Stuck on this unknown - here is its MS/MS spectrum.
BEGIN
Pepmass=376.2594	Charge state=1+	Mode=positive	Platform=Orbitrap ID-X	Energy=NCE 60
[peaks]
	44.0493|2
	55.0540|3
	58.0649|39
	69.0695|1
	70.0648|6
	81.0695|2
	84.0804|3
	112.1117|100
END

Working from [M+H]+: M = 376.2594 - 1.0073 = 375.2521 Da.
11 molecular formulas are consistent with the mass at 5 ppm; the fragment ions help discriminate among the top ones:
C21H33N3O3 -0.2 ppm, 100%
C19H35F2N3S +0.4 ppm, 100%
C14H33N9OS -2.0 ppm, 100%
C16H34ClN7O +2.1 ppm, 100%
Result: C21H33N3O3 (-0.2 ppm, RDBE 7). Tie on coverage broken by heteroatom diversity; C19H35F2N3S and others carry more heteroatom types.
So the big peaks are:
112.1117 C7H14N+, loss of C14H20N2O3
84.0804 C5H10N+, loss of C16H24N2O3; tetrahydropyridinium (piperidine type)
70.0648 C4H8N+, loss of C17H26N2O3
58.0649 C3H8N+, loss of C18H26N2O3
Portions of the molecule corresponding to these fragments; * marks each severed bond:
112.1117 *CC1CCCCN1C
70.0648 *CCCN(*)C
58.0649 *CCN(*)C
Identified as C1CCCC(CN2CCN(C(=O)Cc3cc(OC)ccc3OC)CC2)N1C (molecular formula C21H33N3O3).
